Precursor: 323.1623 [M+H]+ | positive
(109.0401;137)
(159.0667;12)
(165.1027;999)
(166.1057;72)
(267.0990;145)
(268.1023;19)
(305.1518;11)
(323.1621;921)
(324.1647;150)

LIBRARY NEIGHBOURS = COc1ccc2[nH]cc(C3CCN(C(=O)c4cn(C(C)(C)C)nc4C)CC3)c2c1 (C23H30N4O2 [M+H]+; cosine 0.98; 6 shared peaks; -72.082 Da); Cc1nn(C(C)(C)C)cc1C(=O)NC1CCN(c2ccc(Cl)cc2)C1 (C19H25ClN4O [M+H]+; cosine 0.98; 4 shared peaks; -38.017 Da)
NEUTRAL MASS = 322.1542
CANDIDATE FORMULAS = C17H18N6O (+2.5 ppm), C9H22N8O3S (+4.6 ppm), C16H25F3OS (-8.7 ppm), C11H23ClN6O3 (+9.3 ppm), C18H23FO4 (-9.4 ppm); 39 CHNOPSFCl formulas within 10 ppm
FORMULA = C17H18N6O
FRAGMENTS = 267.0990 C13H11N6O+, 165.1027 C9H13N2O+, 109.0401 C5H5N2O+
SMILES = CCC(C)n1nc(C(=O)Nc2nc3cc(C#N)ccc3[nH]2)cc1C
INSTRUMENT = Bruker timsTOF Pro 2
COLLISION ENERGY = 20 eV
CCS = 189.3
